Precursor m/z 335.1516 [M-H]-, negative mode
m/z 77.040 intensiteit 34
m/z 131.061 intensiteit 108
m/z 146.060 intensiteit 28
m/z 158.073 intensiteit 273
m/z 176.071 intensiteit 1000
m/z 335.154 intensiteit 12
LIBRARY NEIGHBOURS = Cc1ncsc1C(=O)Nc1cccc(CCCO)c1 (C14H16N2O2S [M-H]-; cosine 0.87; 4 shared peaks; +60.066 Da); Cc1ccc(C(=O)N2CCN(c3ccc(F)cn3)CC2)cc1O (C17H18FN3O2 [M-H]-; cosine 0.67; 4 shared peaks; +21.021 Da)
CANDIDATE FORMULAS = C19H20N4O2 (+0.7 ppm), C16H21FN4O3 (-2.7 ppm), C16H26F2O3S (+5.4 ppm), C13H24F4O5 (+8.6 ppm); 44 CHNOPSFCl formulas within 10 ppm
FORMULA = C19H20N4O2
PRECURSOR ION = C19H19N4O2-
SMILES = O=C(Nc1cnn(-c2ccccc2)c1)NC(CCO)c1ccccc1
INSTRUMENT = Bruker timsTOF Pro 2
COLLISION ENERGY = stepped 20/40/60 eV
CCS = 189.7
